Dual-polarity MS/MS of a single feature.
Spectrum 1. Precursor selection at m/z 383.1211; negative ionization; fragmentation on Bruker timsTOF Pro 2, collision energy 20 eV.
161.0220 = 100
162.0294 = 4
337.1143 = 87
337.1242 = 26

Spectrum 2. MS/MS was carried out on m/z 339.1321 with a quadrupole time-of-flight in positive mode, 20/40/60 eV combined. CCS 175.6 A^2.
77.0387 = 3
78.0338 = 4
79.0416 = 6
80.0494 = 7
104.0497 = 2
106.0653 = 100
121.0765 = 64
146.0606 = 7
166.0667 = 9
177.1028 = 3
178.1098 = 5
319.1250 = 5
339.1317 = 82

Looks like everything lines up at 338.1229 from 383.1211 as [M+HCOO]-, 338.1248 from 339.1321 as [M+H]+ neutral.
Formula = C17H17F3N2O2
Fragments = from the [M+HCOO]- precursor, 337.1143 C17H16F3N2O2-, 162.0294 C7H5F3O-, 161.0220 C7H4F3O-
Smiles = CC(Oc1ccccc1C(F)(F)F)C(=O)NC(C)c1cccnc1
